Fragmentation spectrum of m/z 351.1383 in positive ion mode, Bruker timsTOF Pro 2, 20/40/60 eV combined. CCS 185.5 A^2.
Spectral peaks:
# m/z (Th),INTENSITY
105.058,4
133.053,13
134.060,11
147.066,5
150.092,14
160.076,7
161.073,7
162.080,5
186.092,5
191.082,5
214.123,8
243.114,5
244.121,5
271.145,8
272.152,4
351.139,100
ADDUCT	[M+H-H2O]+
FORMULA	C17H24N2O5S
SMILES	CS(=O)(=O)N1CCC(C(=O)N(CCC(=O)O)Cc2ccccc2)CC1
